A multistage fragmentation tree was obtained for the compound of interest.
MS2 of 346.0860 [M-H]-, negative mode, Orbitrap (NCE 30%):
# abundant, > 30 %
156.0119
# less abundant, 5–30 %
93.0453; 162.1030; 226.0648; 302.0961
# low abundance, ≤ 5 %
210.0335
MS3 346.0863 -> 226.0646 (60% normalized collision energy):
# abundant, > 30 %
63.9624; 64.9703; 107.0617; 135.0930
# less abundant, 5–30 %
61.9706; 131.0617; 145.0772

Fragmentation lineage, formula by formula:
C16H16N3O4S- -(C7H4O2)-> C9H12N3O2S-
{"formula": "C16H17N3O4S", "smiles": "Cc1ncc2c(n1)CCC(NS(=O)(=O)c1cccc(C(=O)O)c1)C2"}
